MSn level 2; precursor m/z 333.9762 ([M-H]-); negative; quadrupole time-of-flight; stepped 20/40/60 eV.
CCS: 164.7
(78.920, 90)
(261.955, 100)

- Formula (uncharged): C11H14BrNO4S
- Are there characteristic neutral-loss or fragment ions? 78.920 = bromide
- Resolved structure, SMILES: Cc1cccc(S(=O)(=O)N(C)CCC(=O)O)c1Br
